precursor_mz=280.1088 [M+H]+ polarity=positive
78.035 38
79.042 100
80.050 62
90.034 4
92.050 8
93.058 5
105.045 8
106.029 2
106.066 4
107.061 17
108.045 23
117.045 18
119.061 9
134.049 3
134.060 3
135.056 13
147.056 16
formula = C16H13N3O2
precursor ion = C16H14N3O2+
fragments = 80.050 C5H6N+; 79.042 C5H5N+; 78.035 C5H4N+
smiles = c1ccc(C(=O)N2CC(Oc3ccc(C#N)cc3)C2)cn1
instrument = Bruker timsTOF Pro 2
collision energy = 60 eV
ccs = 174.6
